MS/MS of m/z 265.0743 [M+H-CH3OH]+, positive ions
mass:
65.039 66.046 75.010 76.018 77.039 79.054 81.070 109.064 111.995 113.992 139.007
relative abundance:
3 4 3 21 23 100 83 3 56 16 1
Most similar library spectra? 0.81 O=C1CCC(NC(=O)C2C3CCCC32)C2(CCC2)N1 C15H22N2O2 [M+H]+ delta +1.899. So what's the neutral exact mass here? 296.0928. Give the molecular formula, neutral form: C14H17ClN2O3. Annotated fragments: 111.995 C5H3ClN+, 81.070 C6H9+, 79.054 C6H7+, 77.039 C6H5+, 76.018 C5H2N+, 66.046 C5H6+, 65.039 C5H5+. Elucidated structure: COC(=O)C1CCCCC1NC(=O)c1ccc(Cl)cn1. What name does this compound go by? methyl 2-(5-chloropyridine-2-amido)cyclohexane-1-carboxylate. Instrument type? Bruker timsTOF Pro 2. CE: 60 eV. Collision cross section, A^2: 155.0.
